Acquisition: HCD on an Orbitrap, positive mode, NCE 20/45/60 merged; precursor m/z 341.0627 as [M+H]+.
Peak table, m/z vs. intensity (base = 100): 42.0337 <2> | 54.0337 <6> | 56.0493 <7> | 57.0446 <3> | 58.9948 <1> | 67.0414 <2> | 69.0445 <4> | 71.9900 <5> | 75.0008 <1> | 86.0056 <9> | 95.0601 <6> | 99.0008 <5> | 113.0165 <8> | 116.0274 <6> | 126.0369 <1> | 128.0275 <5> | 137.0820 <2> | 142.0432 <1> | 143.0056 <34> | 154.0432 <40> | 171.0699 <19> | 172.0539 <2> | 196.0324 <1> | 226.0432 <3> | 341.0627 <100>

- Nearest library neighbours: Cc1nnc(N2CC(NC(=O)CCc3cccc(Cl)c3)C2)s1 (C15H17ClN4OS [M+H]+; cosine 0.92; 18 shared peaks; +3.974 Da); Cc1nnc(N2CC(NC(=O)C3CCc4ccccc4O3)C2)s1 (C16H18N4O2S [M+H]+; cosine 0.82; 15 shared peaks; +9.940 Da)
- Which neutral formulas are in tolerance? C22H12O2S (-1.1 ppm), C14H14ClFN4OS (-2.0 ppm), C13H21ClO4S2 (-4.6 ppm); 58 CHNOPSFCl formulas within 5 ppm
- Determine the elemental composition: C14H14ClFN4OS
- Key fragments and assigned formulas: 171.0699 C6H11N4S+; 154.0432 C6H8N3S+; 143.0056 C7H5ClF+; 116.0274 C3H6N3S+; 95.0601 C5H7N2+; 69.0445 C3H5N2+; 56.0493 C3H6N+; 54.0337 C3H4N+
- how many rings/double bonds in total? 9
- So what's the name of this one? 2-(2-Chloro-6-fluorophenyl)-N-[1-(5-methyl-1,3,4-thiadiazol-2-yl)azetidin-3-yl]acetamide
- Identify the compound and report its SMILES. Cc1nnc(N2CC(NC(=O)Cc3c(F)cccc3Cl)C2)s1
